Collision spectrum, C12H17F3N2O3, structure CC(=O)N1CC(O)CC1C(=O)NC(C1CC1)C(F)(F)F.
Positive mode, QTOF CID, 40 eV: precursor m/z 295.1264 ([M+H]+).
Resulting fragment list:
86.0602 / 100 <C4H8NO+>; 128.0708 / 13 <C6H10NO2+>; 68.0496 / 13 <C4H6N+>
